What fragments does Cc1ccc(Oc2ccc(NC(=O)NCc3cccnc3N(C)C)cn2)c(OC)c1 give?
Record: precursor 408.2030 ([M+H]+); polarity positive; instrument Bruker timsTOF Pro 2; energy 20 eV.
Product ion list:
- Abundant: 257.0927 [C14H13N2O3+]
- Less abundant: 123.0920 [C7H11N2+] 135.0922 [C8H11N2+] 152.1189 [C8H14N3+] 408.2030 [C22H26N5O3+]
CCS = 209.9
